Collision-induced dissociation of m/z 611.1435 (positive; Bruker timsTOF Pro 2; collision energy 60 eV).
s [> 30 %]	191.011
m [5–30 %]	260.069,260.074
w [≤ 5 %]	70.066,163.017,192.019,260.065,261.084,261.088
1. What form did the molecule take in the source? [2M+H]+
2. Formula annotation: C13H11F4NO3
3. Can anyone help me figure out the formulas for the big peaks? 260.069 C12H10F4NO+; 70.066 C4H8N+
4. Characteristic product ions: 70.066 = pyrrolinium (proline/pyrrolidine immonium)
5. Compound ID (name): 1-[3-fluoro-5-(trifluoromethyl)benzoyl]pyrrolidine-2-carboxylic acid
6. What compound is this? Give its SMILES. O=C(O)C1CCCN1C(=O)c1cc(F)cc(C(F)(F)F)c1
